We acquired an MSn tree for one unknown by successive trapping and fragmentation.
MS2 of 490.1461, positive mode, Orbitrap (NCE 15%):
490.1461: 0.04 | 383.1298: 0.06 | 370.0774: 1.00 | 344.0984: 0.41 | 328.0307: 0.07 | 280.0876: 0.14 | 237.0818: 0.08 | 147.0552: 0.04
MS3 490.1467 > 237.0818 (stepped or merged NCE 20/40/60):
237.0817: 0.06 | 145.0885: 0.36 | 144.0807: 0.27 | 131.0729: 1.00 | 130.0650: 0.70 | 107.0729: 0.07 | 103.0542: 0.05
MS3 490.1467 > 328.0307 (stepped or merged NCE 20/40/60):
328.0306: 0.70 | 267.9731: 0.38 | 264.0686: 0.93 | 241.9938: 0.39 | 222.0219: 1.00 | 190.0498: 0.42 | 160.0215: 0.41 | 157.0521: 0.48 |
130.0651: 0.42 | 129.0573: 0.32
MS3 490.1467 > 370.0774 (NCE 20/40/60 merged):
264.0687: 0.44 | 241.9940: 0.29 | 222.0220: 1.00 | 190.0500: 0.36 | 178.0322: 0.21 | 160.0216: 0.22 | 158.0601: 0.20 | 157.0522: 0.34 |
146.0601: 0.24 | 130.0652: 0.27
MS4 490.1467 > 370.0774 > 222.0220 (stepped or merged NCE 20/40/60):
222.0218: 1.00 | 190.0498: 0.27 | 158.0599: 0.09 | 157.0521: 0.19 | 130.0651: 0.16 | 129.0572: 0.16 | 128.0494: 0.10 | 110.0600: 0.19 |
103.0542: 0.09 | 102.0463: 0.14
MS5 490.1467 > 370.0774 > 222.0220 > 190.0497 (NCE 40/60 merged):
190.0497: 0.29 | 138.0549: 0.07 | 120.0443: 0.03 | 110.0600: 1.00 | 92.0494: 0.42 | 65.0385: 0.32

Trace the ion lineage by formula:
C23H28N3O5S2+ -(C11H13N2O3S)-> C12H15NO2S+
C23H28N3O5S2+ -(C10H14N2)-> C13H14NO5S2+
C23H28N3O5S2+ -(C7H8N2)-> C16H20NO5S2+
{"adduct": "[M+H]+", "formula": "C23H27N3O5S2", "smiles": "CCCS(=O)(=O)c1c(S(=O)(=O)CCC)c2c(C)cccn2c1C(=O)NN=Cc1ccccc1"}
